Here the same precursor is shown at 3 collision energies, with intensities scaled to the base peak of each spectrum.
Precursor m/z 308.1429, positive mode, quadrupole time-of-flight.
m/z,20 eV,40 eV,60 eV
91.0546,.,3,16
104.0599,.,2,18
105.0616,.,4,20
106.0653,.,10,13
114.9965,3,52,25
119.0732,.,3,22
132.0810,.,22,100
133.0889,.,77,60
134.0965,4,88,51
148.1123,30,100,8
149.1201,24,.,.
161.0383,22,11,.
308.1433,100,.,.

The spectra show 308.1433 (C15H22N3O2S+) as the strongest signal at low energy, with 132.0810 (C9H10N+) taking its place at high energy.
Question: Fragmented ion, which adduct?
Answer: [M+H]+
Question: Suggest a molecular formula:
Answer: C15H21N3O2S
Question: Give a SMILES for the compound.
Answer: CCn1nccc1S(=O)(=O)N(C)c1ccc(C(C)C)cc1
